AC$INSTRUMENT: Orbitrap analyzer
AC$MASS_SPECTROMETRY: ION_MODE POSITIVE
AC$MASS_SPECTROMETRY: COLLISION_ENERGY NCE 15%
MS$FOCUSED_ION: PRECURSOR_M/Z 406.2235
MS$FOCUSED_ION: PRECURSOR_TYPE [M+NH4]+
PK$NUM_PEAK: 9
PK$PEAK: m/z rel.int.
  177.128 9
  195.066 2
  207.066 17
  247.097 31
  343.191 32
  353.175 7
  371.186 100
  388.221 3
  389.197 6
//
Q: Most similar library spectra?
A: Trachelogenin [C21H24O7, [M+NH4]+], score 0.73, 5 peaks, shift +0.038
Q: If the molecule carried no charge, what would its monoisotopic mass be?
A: 388.1886
Q: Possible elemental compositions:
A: C14H30ClFN4O5 (+2.1 ppm), C22H28O6 (+2.8 ppm), C20H30F2O3S (+3.4 ppm), C12H27ClF2N8O2 (-4.3 ppm), C21H29N2O3P (-4.9 ppm); 43 CHNOPSFCl formulas within 5 ppm
Q: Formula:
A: C22H28O6
Q: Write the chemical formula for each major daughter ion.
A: 371.186 C22H27O5+; 343.191 C21H27O4+; 247.097 C14H15O4+
Q: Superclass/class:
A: Terpene lactones
Q: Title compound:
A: Mycophenolic acid IV
Q: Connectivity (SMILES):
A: COc1c(C)c2c(c(O)c1CC=C(C)CCC=C(C)CCC(=O)O)C(=O)OC2
